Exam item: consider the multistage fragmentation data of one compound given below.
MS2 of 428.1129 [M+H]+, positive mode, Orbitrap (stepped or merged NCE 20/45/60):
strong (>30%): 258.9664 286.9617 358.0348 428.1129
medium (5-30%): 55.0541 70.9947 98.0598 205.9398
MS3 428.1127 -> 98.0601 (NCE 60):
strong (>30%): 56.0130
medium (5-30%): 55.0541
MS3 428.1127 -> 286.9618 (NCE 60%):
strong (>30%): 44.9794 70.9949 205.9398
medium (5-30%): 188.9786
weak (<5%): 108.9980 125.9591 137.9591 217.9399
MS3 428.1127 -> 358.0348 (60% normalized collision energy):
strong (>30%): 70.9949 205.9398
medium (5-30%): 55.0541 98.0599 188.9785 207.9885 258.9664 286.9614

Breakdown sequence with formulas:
C18H26N3O3S3+ -(C13H18N2O2S3)-> C5H8NO+
C18H26N3O3S3+ -(C5H10)-> C13H16N3O3S3+
FORMULA: C18H25N3O3S3
NAME: 4-[4-METHYL-5-(PYRROLIDINE-1-CARBONYL)-1,3-THIAZOL-2-YL]-N-(2-METHYLBUTAN-2-YL)THIOPHENE-2-SULFONAMIDE
SMILES: CCC(C)(C)NS(=O)(=O)c1cc(-c2nc(C)c(C(=O)N3CCCC3)s2)cs1
